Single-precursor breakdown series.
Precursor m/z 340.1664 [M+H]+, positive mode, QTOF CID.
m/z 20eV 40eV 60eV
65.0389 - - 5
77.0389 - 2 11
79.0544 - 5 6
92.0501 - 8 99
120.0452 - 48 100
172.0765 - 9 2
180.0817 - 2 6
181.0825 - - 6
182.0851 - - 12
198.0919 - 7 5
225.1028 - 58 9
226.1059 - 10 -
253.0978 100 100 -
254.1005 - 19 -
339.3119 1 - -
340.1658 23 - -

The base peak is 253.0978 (C15H13N2O2+) when the collision energy is low and 120.0452 (C7H6NO+) when it is high.
FRAGMENTS	253.0978 C15H13N2O2+, 225.1028 C14H13N2O+, 182.0851 C12H10N2+, 120.0452 C7H6NO+, 92.0501 C6H6N+, 77.0389 C6H5+
FORMULA	C19H21N3O3
SMILES	Cc1cncc(C(=O)Nc2cc(C(=O)N3CCOCC3)ccc2C)c1
